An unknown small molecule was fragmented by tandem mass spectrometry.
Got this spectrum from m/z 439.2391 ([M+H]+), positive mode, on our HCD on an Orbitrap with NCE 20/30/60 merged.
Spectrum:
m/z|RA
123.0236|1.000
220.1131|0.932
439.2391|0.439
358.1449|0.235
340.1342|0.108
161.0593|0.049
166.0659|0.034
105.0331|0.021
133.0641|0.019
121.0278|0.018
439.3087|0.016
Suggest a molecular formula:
C26H31FN2O3
Canonical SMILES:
CC1CCN(C(=O)c2ccc(OCC3CCCN(C(=O)c4ccccc4F)C3)cc2)CC1
Structure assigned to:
1-(2-FLUOROBENZOYL)-3-{[4-(4-METHYLPIPERIDINE-1-CARBONYL)PHENOXY]METHYL}PIPERIDINE
